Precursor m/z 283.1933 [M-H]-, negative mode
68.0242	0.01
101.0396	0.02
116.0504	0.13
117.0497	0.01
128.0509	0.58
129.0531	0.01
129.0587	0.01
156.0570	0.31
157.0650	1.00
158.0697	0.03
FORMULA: C17H24N4
PRECURSOR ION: C17H23N4-
FRAGMENTS: 157.0650 C9H7N3-, 156.0570 C9H6N3-, 116.0504 C8H6N-
SMILES: c1ccc(C(NC2CCCCCCC2)c2nnc[nH]2)cc1
INSTRUMENT: Bruker timsTOF Pro 2
COLLISION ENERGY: 60 eV
CCS: 176.1
